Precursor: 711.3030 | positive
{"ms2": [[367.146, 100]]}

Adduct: [2M+Na]+
Neutral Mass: 344.1558
Formula: C19H24N2O2S
Rdbe: 9
Instrument: Bruker timsTOF Pro 2
Collision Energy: 40 eV
Ccs: 265.2
